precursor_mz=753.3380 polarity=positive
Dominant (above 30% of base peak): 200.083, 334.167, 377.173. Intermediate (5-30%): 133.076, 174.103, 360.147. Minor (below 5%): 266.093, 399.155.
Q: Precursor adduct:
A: [2M+H]+
Q: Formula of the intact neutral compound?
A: C20H20N6O2
Q: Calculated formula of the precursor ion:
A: C40H41N12O4+
Q: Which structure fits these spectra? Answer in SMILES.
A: CCc1c(C(=O)Nc2ccc3c(c2)N(C(N)=O)CC3)cnn1-c1ccccn1
Q: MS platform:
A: Bruker timsTOF Pro 2
Q: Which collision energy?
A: 20/40/60 eV combined
Q: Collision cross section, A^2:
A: 269.2
